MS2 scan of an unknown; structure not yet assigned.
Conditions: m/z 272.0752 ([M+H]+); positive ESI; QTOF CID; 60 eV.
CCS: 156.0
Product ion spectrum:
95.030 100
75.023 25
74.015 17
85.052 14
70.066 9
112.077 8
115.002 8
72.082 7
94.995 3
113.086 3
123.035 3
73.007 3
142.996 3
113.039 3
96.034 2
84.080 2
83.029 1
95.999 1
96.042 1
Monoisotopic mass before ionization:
271.0678
Best-matching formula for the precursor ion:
C12H15FNO3S+
Q: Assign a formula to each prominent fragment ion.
95.030 C6H4F+; 85.052 C4H7NO+; 75.023 C6H3+; 74.015 C6H2+; 70.066 C4H8N+
m/z 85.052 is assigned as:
C4H7NO+
Precursor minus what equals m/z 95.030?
C6H11NO3S
Structurally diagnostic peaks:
70.066 = pyrrolinium (proline/pyrrolidine immonium)
What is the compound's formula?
C12H14FNO3S
Rings/DBs:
6
Functional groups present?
amide, sulfone, benzene ring, pyrrolidine, aryl fluoride
2D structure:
O=C(CS(=O)(=O)c1ccc(F)cc1)N1CCCC1
Library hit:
2-(4-fluorobenzenesulfonyl)-1-(pyrrolidin-1-yl)ethan-1-one
